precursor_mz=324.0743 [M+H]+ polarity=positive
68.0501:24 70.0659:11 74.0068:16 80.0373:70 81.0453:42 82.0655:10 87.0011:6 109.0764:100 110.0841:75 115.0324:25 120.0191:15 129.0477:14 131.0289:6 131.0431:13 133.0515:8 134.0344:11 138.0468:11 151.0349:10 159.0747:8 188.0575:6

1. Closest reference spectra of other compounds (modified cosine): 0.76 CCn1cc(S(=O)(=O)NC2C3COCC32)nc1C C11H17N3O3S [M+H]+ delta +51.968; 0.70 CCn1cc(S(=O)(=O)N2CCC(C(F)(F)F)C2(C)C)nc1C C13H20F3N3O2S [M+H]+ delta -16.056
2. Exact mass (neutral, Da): 323.0664
3. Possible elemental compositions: C8H6F5N9 (+1.2 ppm), C10H12F3N5O2S (+2.0 ppm), C8H15ClN7O3P (+2.4 ppm), C17H13ClF3N (-5.7 ppm); 74 CHNOPSFCl formulas within 10 ppm
4. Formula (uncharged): C10H12F3N5O2S
5. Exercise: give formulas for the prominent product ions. 129.0477 C5H9N2S+, 115.0324 C4H7N2S+, 109.0764 C6H9N2+, 80.0373 C4H4N2+
6. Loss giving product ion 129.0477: C5H4F3N3O2
7. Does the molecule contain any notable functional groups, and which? sulfonamide; imidazole; pyrazole; trifluoromethyl
8. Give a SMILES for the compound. CCn1cc(S(=O)(=O)Nc2c[nH]nc2C(F)(F)F)nc1C
9. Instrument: Bruker timsTOF Pro 2
10. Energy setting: 60 eV
11. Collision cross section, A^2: 163.3
